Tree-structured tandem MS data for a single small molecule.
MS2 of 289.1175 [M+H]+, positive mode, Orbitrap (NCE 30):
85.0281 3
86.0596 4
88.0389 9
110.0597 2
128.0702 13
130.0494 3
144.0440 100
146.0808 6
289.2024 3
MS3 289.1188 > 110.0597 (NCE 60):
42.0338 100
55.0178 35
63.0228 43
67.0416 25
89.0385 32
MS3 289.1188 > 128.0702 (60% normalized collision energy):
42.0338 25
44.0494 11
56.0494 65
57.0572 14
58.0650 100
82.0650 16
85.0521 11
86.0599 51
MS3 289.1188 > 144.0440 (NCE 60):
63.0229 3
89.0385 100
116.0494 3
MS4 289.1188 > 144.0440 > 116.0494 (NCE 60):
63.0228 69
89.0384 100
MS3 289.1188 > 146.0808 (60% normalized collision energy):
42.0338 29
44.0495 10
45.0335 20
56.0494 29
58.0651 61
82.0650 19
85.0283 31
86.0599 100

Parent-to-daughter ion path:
C15H17N2O4+ -(C9H9NO3)-> C6H8NO+
C15H17N2O4+ -(C9H7NO2)-> C6H10NO2+
C15H17N2O4+ -(C6H11NO3)-> C9H6NO+ -(CO)-> C8H6N+
C15H17N2O4+ -(C9H5NO)-> C6H12NO3+
1. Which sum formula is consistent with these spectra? C15H16N2O4
2. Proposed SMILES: O=C(O)CC1CN(C(=O)c2cc3ccccc3[nH]2)CCO1
